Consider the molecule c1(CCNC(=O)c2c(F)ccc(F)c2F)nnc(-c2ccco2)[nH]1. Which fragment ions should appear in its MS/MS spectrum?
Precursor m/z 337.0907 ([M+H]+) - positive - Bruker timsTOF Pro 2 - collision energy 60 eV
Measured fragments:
m/z 77.039 : 2 / 80.050 : 3 / 81.014 : 16 / 81.045 : 18 / 94.029 : 6 / 107.061 : 3 / 108.056 : 3 / 131.011 : 89 / 133.064 : 8 / 134.072 : 48 / 159.006 : 100 / 159.018 : 22 / 162.067 : 22
Ion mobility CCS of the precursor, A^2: 170.9
